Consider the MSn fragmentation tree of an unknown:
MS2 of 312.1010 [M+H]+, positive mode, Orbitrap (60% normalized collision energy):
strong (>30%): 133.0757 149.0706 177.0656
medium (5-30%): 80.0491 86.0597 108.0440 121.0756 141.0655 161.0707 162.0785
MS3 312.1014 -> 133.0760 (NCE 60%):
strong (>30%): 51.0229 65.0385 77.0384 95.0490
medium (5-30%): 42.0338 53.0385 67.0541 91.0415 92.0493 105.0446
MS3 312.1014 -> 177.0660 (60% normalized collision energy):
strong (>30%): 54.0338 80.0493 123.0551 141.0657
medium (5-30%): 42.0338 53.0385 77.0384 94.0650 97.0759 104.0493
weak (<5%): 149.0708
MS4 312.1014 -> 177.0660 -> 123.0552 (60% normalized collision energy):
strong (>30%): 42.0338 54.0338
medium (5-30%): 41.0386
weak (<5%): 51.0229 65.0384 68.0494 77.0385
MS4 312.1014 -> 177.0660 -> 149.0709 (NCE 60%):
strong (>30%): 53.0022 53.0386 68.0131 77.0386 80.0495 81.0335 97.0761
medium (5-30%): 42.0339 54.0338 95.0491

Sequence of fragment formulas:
C13H18N3O4S+ -(C5H9NO4S)-> C8H9N2+
What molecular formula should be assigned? C13H17N3O4S
Elucidated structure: Cc1[nH]nc(-c2ccc(S(=O)(=O)N3CCOCC3)o2)c1C
Give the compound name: 4-{[5-(3,4-DIMETHYL-1H-PYRAZOL-5-YL)FURAN-2-YL]SULFONYL}MORPHOLINE
